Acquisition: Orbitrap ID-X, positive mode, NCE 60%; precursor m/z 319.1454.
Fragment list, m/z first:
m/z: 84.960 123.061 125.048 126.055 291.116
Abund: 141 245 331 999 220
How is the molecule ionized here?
[M+H]+
Formula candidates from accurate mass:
C17H19FN2O3 (+0.5 ppm), C20H18N2O2 (+4.1 ppm), C12H19F5N2O2 (+4.6 ppm), C14H26ClF3S (-4.6 ppm); 23 CHNOPSFCl formulas within 5 ppm
Elemental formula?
C17H19FN2O3
Annotate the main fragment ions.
126.055 C6H8NO2+, 125.048 C6H7NO2+, 123.061 C8H8F+
Predicted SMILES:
CCOc1cn(C)c(C(=O)NCCc2ccc(F)cc2)cc1=O
